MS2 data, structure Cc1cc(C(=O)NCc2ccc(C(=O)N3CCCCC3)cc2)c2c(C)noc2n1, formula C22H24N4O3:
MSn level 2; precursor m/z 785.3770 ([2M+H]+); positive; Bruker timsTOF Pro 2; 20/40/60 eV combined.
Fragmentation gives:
393.1926 999 C22H25N4O3+
308.1027 261 C17H14N3O3+
202.1232 105 C13H16NO+
174.1278 26 C12H16N+
91.0551 22 C7H7+
Ion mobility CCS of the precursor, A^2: 273.9
